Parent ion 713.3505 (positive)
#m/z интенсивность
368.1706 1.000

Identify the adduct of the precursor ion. [2M+Na]+
Monoisotopic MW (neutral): 345.1801
Neutral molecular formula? C17H23N5O3
Degree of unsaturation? 9
Which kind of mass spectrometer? Bruker timsTOF Pro 2
Which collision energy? 20 eV
CCS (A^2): 261.9
